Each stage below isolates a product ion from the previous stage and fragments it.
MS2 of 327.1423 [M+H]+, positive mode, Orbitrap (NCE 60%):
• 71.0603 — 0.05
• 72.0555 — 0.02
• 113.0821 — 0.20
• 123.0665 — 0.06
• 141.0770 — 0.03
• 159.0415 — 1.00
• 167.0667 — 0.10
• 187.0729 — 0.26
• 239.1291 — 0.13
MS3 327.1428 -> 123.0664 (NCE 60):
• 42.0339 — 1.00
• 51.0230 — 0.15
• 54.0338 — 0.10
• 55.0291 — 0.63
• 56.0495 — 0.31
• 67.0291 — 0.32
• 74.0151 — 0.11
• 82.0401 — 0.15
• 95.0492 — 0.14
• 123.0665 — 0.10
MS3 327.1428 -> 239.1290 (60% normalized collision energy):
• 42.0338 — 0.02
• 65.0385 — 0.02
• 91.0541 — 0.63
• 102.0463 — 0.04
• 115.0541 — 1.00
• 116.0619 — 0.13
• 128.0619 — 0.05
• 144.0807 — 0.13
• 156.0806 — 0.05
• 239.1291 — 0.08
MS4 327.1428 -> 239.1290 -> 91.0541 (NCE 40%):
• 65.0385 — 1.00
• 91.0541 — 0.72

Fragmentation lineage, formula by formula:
C15H18F3N4O+ -(C10H11F3O)-> C5H7N4+
C15H18F3N4O+ -(CH3F3O)-> C14H15N4+
formula: C15H17F3N4O
smiles: Cc1nc(NC(=O)C(C)(C)c2cccc(C(F)(F)F)c2)nn1C
